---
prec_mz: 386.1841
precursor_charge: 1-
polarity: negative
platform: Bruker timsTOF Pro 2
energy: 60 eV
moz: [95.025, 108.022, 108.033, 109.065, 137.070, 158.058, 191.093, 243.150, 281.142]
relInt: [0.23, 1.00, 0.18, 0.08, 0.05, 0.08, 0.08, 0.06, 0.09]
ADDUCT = [M+HCOO]-
NEUTRAL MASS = 341.1852
FORMULA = C18H23N5O2
FRAGMENTS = 281.142 C16H17N4O-, 191.093 C9H11N4O-, 137.070 C7H9N2O-, 109.065 C7H9O-, 108.022 C4H2N3O-, 95.025 C4H3N2O-
SMILES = CC1CN(Cc2ccccc2)CC1C(=O)Nc1cnn(CC(N)=O)c1
NAME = (3S,4S)-1-benzyl-N-[1-(carbamoylmethyl)-1H-pyrazol-4-yl]-4-methylpyrrolidine-3-carboxamide
